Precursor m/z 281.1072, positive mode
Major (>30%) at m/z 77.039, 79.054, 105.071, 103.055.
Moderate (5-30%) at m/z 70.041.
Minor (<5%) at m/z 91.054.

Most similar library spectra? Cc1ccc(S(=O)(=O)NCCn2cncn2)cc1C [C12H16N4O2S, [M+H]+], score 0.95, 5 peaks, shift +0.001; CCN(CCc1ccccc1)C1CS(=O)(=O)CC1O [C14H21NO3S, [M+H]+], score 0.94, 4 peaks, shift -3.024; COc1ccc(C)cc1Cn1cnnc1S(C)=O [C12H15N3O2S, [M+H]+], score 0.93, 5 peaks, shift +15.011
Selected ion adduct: [M+H]+
Proposed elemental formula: C12H16N4O2S
Report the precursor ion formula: C12H17N4O2S+
Can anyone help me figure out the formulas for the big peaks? 105.071 C8H9+; 103.055 C8H7+; 77.039 C6H5+; 70.041 C2H4N3+
Proposed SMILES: Cc1ccc(S(=O)(=O)NCCn2cncn2)c(C)c1
Which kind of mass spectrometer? Bruker timsTOF Pro 2
Energy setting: 60 eV
CCS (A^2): 164.0
